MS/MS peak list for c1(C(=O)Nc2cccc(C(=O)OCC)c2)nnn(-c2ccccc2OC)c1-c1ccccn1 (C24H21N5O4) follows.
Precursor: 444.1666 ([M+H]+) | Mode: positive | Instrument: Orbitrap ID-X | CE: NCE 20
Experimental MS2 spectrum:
211.086: I = 4 | 223.086: I = 6 | 225.102: I = 11 | 236.058: I = 23 | 251.081: I = 58 | 279.088: I = 100 | 293.092: I = 7 | 444.166: I = 57
